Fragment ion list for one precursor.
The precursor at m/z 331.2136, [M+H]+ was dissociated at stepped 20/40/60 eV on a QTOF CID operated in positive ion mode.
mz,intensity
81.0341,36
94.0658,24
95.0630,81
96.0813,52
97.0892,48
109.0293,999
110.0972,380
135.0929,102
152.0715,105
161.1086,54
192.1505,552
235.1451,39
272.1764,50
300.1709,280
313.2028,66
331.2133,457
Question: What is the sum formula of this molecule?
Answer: C18H26N4O2
Question: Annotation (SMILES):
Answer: C(C1CCCN(C)C1c1ccnn1C)N(C)C(=O)c1coc(C)c1
